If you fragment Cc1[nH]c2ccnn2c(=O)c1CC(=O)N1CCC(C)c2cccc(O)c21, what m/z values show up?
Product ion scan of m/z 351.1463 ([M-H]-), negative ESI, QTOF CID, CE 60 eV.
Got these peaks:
90.035 (8) [C6H4N-]
92.026 (3)
104.051 (4) [C7H6N-]
106.042 (17) [C5H4N3-]
120.045 (6) [C7H6NO-]
131.038 (15)
132.046 (32) [C8H6NO-]
132.057 (11) [C7H6N3-]
134.061 (62) [C8H8NO-]
160.052 (100) [C8H6N3O-]
162.093 (53) [C10H12NO-]
187.038 (5)
188.046 (6) [C9H6N3O2-]
CCS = 178.4
